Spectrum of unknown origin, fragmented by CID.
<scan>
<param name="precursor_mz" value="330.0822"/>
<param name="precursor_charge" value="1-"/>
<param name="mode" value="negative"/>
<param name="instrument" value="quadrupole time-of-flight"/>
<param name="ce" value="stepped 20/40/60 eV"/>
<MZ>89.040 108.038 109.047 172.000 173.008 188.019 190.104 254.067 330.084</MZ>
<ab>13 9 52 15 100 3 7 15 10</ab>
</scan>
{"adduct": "[M-H]-", "neutral_mass": "331.0890", "precursor_ion": "C14H17FNO5S-", "fragments": "254.067 C12H13FNO2S-, 173.008 C7H6FO2S-, 172.000 C7H5FO2S-, 109.047 C7H6F-, 108.038 C7H5F-, 89.040 C7H5-", "formula": "C14H18FNO5S", "rdbe": "6", "groups": "carboxylic acid, methoxy, sulfonamide, benzene ring, pyrrolidine, aryl fluoride", "smiles": "COCC1(C(=O)O)CCCN1S(=O)(=O)c1cc(C)cc(F)c1", "name": "1-(3-fluoro-5-methylbenzenesulfonyl)-2-(methoxymethyl)pyrrolidine-2-carboxylic acid"}
